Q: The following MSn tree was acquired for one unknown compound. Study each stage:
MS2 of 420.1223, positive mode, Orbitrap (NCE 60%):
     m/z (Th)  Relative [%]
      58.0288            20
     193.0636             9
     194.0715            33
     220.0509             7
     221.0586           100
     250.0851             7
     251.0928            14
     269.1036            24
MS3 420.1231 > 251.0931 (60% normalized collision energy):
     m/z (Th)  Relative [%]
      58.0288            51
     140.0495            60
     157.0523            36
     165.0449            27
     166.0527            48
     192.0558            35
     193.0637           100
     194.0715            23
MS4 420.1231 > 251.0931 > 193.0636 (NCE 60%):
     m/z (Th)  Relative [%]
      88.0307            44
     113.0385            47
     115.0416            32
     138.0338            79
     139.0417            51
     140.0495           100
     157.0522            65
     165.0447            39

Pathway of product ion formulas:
C22H19ClN5O2+ -(C8H8ClNO)-> C14H11N4O+ -(C2H4NO)-> C12H7N3+
Adduct: [M+H]+
Formula: C22H18ClN5O2
Smiles: CNC(=O)c1ccc(-c2cnc3cnc(C(=O)N(C)c4ccc(Cl)cc4)cn23)cc1
